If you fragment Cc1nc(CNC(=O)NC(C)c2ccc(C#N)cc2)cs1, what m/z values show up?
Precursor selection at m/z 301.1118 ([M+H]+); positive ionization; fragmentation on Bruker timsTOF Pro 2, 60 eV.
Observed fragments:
[
70.9951 <100%>
77.0387 <14%> = C6H5+
103.0544 <37%> = C8H7+
104.0525 <8%>
112.0219 <99%> = C5H6NS+
128.0506 <2%> = C9H6N+
130.0655 <18%> = C9H8N+
]
